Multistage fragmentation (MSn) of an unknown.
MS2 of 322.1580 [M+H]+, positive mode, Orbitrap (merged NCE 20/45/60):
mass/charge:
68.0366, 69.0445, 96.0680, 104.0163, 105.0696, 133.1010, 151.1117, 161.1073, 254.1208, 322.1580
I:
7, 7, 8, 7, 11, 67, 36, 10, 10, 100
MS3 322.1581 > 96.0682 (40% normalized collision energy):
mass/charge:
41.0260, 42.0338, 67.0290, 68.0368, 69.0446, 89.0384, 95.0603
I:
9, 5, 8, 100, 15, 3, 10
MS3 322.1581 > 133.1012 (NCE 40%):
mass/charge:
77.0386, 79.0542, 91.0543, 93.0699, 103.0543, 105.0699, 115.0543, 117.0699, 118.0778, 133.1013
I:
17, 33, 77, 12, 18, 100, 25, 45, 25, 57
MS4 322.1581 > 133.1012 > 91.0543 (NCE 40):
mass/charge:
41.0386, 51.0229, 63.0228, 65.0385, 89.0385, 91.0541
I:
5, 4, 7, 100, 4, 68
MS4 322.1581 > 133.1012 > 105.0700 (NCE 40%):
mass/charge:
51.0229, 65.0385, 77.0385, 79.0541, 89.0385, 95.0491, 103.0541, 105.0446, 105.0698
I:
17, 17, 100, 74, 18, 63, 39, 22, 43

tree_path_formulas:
C16H24N3O2S+ -(C11H16NO2S)-> C5H8N2+
C16H24N3O2S+ -(C6H11N3O2S)-> C10H13+ -(C3H6)-> C7H7+
C16H24N3O2S+ -(C6H11N3O2S)-> C10H13+ -(C2H4)-> C8H9+
1. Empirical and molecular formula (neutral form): C16H23N3O2S
2. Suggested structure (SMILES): Cc1cc(C)c(C)c(S(=O)(=O)NCCCn2ccnc2)c1C
